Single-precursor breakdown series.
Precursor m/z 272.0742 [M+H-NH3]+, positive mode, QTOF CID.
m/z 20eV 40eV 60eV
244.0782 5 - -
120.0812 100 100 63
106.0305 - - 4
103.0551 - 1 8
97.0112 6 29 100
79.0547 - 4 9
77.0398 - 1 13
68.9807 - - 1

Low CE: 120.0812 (C8H10N+) most intense. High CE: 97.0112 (C5H5S+) most intense.
Which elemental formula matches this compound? C15H16N2O2S. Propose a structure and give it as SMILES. CC(NC(=O)Cc1cccs1)(C(N)=O)c1ccccc1. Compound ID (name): 2-phenyl-2-[2-(thiophen-2-yl)acetamido]propanamide.
